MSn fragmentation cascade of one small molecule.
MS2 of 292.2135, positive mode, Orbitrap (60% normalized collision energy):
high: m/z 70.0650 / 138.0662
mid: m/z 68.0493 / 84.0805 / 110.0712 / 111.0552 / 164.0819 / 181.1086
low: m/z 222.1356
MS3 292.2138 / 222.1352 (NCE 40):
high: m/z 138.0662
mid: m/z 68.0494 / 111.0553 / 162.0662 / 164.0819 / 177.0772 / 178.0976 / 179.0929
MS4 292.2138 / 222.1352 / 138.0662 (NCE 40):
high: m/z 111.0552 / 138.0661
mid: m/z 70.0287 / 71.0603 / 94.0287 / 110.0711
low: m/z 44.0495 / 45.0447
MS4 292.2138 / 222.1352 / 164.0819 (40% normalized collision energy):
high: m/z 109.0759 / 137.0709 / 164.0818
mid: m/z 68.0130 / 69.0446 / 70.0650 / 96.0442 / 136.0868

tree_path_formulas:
C15H26N5O+, minus C5H10 gives C10H16N5O+, minus C4H8N2 gives C6H8N3O+
C15H26N5O+, minus C5H10 gives C10H16N5O+, minus C2H6N2 gives C8H10N3O+
adduct	[M+H]+
formula	C15H25N5O
smiles	CC(C)Oc1cc(N2CCN(C3CCNC3)CC2)ncn1
